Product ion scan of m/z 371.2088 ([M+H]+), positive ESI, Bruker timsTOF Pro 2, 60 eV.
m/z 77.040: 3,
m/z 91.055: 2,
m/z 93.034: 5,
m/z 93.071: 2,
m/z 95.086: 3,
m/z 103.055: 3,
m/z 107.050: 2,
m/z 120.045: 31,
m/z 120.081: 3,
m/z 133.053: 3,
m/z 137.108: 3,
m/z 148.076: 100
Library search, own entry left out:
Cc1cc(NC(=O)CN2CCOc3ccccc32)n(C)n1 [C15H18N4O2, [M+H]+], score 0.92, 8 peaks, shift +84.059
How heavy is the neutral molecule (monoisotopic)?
370.2005
Possible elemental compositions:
C15H29F3N4OS (+0.3 ppm), C16H34O7S (-2.7 ppm), C20H26N4O3 (+2.8 ppm), C16H31FO8 (+3.3 ppm), C10H24F2N10O3 (+3.9 ppm); 53 CHNOPSFCl formulas within 10 ppm
Neutral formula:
C20H26N4O3
What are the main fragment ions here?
148.076 C9H10NO+; 137.108 C8H13N2+; 120.081 C8H10N+; 120.045 C7H6NO+; 93.034 C6H5O+
Assigned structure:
Cc1nc(C2(NC(=O)CN3CCOc4ccccc43)CCCCCC2)no1
